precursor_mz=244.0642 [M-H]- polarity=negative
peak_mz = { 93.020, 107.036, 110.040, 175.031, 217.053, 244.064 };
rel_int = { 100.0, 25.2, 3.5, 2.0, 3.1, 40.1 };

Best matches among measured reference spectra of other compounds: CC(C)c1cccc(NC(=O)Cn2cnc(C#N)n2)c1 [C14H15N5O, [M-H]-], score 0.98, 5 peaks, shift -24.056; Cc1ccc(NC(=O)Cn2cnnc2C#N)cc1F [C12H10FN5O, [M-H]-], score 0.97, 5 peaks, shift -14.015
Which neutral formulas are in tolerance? C11H8FN5O (+0.8 ppm), C7H13F2NO6 (+1.6 ppm), C11H16FNS2 (+2.7 ppm), C6H17ClN3O3P (+7.6 ppm); 20 CHNOPSFCl formulas within 10 ppm
So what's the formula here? C11H8FN5O
Identify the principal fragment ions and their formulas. 110.040 C6H5FN-; 107.036 C4H3N4-; 93.020 C3HN4-
Unsaturation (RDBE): 10
Structure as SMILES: N#Cc1nncn1CC(=O)Nc1ccc(F)cc1
Which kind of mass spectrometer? Bruker timsTOF Pro 2
Collision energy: stepped 20/40/60 eV
Collision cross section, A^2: 149.6
